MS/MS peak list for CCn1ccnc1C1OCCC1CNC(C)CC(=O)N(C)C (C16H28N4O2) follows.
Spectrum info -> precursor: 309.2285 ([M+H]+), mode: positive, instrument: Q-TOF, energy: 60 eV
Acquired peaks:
intense (>30%): m/z 72.0444, 97.0761, 109.0764, 121.0765, 123.0555, 133.0766, 136.0993, 137.1077, 149.1074, 167.1183, 179.1185
moderate (5-30%): m/z 151.0871
Collision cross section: 176.5
